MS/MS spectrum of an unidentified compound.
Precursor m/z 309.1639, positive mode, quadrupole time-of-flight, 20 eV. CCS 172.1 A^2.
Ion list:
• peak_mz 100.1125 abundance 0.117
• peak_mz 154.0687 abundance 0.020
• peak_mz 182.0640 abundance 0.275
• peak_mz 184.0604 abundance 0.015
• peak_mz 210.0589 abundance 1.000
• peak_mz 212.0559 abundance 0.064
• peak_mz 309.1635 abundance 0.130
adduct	[M+H]+
formula	C16H24N2O2S
smiles	C1CCCCN(C(=O)Cn2c3c(sc2=O)CCCCC3)C1
